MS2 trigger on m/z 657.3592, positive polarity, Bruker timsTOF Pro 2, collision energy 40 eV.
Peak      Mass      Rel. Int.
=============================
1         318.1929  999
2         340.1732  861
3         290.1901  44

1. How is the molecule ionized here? [2M+Na]+
2. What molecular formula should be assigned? C16H23N5O2
